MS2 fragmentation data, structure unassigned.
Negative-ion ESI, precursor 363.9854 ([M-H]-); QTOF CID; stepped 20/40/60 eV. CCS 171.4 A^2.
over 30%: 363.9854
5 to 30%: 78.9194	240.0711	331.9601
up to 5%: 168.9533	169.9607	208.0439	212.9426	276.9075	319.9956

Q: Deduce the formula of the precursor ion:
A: C12H15BrNO5S-
Q: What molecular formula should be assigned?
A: C12H16BrNO5S
Q: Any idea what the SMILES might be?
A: CCC(CS(=O)(=O)Nc1cc(Br)cc(C(=O)O)c1)OC
Q: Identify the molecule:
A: 3-bromo-5-(2-methoxybutanesulfonamido)benzoic acid
